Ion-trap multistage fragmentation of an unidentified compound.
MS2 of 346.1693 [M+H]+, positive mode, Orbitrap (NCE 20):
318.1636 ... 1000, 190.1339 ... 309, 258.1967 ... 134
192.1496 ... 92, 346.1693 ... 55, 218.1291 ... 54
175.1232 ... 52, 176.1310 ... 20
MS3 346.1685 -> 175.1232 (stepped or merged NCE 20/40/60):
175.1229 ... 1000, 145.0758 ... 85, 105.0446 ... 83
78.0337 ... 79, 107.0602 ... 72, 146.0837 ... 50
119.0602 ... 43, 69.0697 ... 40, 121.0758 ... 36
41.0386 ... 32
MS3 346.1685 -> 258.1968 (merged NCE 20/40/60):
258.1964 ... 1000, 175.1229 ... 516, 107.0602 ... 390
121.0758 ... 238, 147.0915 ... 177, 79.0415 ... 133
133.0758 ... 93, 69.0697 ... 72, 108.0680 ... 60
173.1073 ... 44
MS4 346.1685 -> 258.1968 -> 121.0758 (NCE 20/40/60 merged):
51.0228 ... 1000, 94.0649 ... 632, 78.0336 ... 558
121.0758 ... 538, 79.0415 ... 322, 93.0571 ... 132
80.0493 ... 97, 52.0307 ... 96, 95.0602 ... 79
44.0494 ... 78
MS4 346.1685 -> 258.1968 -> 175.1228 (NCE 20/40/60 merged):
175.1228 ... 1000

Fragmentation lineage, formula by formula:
C17H24N5OS+ -(C6H9N3OS)-> C11H15N2+
1. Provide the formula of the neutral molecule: C17H23N5OS
2. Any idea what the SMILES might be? CCCc1nnsc1C(=O)NCC1CCN(c2ccncc2)CC1
